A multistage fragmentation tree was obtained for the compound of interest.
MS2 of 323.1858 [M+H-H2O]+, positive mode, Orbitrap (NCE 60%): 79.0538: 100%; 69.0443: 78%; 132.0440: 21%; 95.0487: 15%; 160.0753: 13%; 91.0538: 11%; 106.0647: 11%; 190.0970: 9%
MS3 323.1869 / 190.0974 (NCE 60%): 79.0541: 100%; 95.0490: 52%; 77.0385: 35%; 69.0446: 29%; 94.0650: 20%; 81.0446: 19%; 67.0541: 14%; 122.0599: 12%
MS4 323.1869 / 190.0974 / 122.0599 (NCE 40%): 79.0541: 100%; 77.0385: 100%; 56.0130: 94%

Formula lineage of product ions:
C19H23N4O+, minus C9H11N gives C10H12N3O+, minus C3H4N2 gives C7H8NO+
FORMULA: C19H24N4O2
SMILES: c1ccc2c(c1)CCCN2C(=O)NC1CC(Cn2cccn2)CC1O
